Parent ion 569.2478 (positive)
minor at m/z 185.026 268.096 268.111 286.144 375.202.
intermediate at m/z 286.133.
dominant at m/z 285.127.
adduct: [2M+H]+
formula: C13H20N2O3S
precursor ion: C26H41N4O6S2+
rdbe: 5
smiles: COc1ccc(S(=O)(=O)N2CCCC2CN)c(C)c1
instrument: Bruker timsTOF Pro 2
collision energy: 20 eV
ccs: 237.7
